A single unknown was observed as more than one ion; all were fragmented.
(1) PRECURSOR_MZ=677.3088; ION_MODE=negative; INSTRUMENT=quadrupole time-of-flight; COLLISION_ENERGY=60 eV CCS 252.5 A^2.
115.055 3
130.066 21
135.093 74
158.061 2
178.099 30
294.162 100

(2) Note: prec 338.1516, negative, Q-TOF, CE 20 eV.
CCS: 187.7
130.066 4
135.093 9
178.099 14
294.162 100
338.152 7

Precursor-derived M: 339.1580 from 677.3088 as [2M-H]-; 339.1589 from 338.1516 as [M-H]-.
formula	C19H21N3O3
fragments	from the [M-H]- precursor, 294.162 C18H20N3O-, 178.099 C9H12N3O-, 135.093 C8H11N2-, 130.066 C9H8N-
smiles	Cc1nc(C(C)C)ncc1C(=O)NC1CC(C(=O)O)c2ccccc21
